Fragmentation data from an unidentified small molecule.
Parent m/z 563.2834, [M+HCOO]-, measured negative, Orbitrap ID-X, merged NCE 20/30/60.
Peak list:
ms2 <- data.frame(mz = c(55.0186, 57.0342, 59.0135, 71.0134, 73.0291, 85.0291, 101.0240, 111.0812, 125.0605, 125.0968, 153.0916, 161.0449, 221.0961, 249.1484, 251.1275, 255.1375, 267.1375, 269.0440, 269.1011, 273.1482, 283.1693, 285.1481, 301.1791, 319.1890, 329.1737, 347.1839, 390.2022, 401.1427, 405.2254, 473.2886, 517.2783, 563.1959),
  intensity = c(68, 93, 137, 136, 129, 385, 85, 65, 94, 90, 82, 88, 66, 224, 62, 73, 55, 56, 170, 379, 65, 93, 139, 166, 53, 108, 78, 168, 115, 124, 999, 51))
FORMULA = C29H42O8
SMILES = CC1OC(=O)C(C)C1CC(=O)C(C)(O)C1CCC2(O)C3=CC(=O)C4CC(O)C(O)CC4(C)C3CCC12C
